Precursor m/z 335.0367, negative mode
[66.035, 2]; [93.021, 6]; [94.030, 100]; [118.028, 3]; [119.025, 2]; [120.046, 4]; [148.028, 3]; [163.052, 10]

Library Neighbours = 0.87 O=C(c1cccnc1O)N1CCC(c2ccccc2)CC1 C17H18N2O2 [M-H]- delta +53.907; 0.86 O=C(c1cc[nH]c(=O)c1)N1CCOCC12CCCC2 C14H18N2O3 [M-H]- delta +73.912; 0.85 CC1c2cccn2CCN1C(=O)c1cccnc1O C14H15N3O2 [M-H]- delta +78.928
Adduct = [M-H]-
Neutral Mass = 336.0432
Candidate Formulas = C16H14Cl2N2O2 (+2.2 ppm), C7H12F4N6OS2 (-3.1 ppm), C14H12N2O6S (+7.1 ppm), C14H15F3O2S2 (-7.7 ppm), C9H13ClN6O4S (+9.6 ppm); 125 CHNOPSFCl formulas within 10 ppm
Formula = C16H14Cl2N2O2
Fragments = 163.052 C8H7N2O2-; 148.028 C7H4N2O2-; 94.030 C5H4NO-
Smiles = O=C(NC1CC(c2ccc(Cl)c(Cl)c2)C1)c1cc[nH]c(=O)c1
Instrument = Bruker timsTOF Pro 2
Collision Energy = 60 eV
Ccs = 191.3
